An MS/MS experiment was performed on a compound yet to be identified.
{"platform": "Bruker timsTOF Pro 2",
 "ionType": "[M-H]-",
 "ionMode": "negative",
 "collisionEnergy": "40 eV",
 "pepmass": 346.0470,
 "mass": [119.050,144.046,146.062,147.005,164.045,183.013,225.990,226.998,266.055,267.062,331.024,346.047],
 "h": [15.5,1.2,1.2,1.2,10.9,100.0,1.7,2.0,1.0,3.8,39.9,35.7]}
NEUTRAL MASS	347.0551
FRAGMENTS	331.024 C12H8F3N3O3S-, 183.013 C8H7O3S-, 164.045 C5H5F3N3-, 119.050 C8H7O-
FORMULA	C13H12F3N3O3S
SMILES	Cn1cc(NS(=O)(=O)c2ccc3c(c2)CCO3)c(C(F)(F)F)n1
